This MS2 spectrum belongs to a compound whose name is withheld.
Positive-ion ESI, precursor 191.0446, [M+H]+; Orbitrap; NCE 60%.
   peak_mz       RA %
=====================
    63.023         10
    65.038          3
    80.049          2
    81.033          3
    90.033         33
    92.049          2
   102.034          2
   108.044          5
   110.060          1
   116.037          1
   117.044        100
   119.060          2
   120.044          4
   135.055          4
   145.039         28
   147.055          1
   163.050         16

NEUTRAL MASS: 190.0378
PRECURSOR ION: C9H7N2O3+
FRAGMENTS: 163.050 C8H7N2O2+; 145.039 C8H5N2O+; 117.044 C7H5N2+
NEUTRAL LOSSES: CO (carbon monoxide) to 163.050; CH2O2 (formic acid (or H2O + CO)) to 145.039
FORMULA: C9H6N2O3
RDBE: 8
GROUPS: carboxylic acid, pyridine
SMILES: c1c[nH]c(=O)c2ccc(C(=O)O)nc12
